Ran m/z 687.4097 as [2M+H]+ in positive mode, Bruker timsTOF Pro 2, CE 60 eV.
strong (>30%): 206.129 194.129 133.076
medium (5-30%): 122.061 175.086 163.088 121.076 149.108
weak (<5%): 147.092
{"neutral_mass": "343.2008", "formula": "C18H25N5O2", "precursor_ion": "C36H51N10O4+", "fragments": "206.129 C11H16N3O+; 194.129 C10H16N3O+; 175.086 C10H11N2O+; 133.076 C8H9N2+; 122.061 C7H8NO+", "rdbe": "9", "groups": "amide, lactam, pyrazole", "smiles": "CCc1[nH]ccc1C(=O)NCC1CCC(=O)N(C)C1c1cnn(C)c1"}
